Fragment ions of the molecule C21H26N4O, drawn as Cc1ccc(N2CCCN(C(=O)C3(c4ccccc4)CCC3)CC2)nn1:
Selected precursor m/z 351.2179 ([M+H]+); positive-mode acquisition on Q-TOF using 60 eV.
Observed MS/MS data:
77.039 ... 10 (C6H5+), 91.054 ... 77 (C7H7+), 95.061 ... 3 (C5H7N2+), 103.055 ... 100 (C8H7+), 110.071 ... 3 (C5H8N3+), 115.055 ... 9 (C9H7+), 116.062 ... 19 (C9H8+), 122.072 ... 13 (C6H8N3+), 129.070 ... 15 (C10H9+), 131.086 ... 48 (C10H11+), 136.088 ... 10 (C7H10N3+), 150.103 ... 13 (C8H12N3+), 193.145 ... 3 (C10H17N4+)
Collision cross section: 176.5
